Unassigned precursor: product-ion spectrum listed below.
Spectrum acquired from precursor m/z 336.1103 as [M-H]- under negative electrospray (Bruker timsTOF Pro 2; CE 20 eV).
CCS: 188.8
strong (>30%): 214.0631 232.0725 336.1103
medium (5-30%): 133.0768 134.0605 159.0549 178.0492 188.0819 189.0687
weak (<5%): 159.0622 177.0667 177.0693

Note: [M-H]- assumed; M = 336.1103 + 1.0073 = 337.1176 Da.
Considering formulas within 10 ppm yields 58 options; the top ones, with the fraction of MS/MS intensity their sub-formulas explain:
C17H15N5O3 +0.3 ppm, 99%
C12H16ClN9O +2.8 ppm, 100%
C14H16FN5O4 -3.1 ppm, 100%
Equal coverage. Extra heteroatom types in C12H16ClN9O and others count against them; C17H15N5O3 stands (+0.3 ppm, RDBE 13).
Major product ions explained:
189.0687 C10H9N2O2-, loss of C7H5N3O
159.0549 C9H7N2O-, loss of C8H7N3O2
134.0605 C8H8NO-, loss of C9H6N4O2
133.0768 C8H9N2-, loss of C9H5N3O3
Annotated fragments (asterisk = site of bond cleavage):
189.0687 *CNC(=O)c1cc2c([nH]c1=O)CCC2
134.0605 *c1cc2c([nH]c1=O)CCC2
Structure: O=C(NCc1nc(-c2ccncc2)no1)c1cc2c([nH]c1=O)CCC2 (C17H15N5O3).
